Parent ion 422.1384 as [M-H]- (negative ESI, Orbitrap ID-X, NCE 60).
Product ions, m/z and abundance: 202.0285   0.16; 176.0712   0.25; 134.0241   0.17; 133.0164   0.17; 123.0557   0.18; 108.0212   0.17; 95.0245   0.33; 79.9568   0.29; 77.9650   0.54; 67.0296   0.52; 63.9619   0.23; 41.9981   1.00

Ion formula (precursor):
C19H24N3O6S-
Main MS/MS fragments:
77.9650 NO2S-, 67.0296 C3H3N2-, 41.9981 CNO-
Candidate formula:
C19H25N3O6S
Ring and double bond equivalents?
9
SMILES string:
CCCOc1ccc(C(=O)NS(=O)(=O)c2cnn3c2OCCC3)c(OCCC)c1
